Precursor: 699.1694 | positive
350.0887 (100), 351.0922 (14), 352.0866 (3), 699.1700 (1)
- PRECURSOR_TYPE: [2M+H]+
- Molecular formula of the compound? C17H19NO3S2
- Which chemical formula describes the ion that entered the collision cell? C34H39N2O6S4+
- Main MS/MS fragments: 350.0887 C17H20NO3S2+
- Instrument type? Bruker timsTOF Pro 2
- Which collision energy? 20 eV
- CCS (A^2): 255.3
